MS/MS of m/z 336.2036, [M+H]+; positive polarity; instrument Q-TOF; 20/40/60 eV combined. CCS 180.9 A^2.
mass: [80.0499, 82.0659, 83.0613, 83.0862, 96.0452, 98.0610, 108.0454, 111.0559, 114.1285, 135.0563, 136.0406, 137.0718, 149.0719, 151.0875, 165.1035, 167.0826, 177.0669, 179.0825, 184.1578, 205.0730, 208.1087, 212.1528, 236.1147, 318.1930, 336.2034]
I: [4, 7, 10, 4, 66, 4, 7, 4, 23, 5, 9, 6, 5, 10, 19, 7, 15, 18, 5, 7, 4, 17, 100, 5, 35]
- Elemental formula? C16H25N5O3
- Present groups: amide, alcohol
- Please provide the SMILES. Cc1cc(Cn2nnc(C(=O)N(C)C(CO)CC(C)C)c2C)on1
